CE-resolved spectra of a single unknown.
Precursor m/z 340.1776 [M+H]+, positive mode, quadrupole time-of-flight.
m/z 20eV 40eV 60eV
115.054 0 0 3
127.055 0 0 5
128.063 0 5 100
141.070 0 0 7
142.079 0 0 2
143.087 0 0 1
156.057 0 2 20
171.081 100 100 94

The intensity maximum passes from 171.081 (C12H11O+) at low energy to 128.063 (C10H8+) at high energy.
Q: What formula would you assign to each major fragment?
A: 171.081 C12H11O+; 128.063 C10H8+
Q: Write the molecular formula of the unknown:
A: C18H21N5O2
Q: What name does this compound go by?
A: 4-{1-[(6-methoxynaphthalen-2-yl)methyl]-1H-1,2,3,4-tetrazol-5-yl}-1,4-oxazepane
Q: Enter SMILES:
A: COc1ccc2cc(Cn3nnnc3N3CCCOCC3)ccc2c1
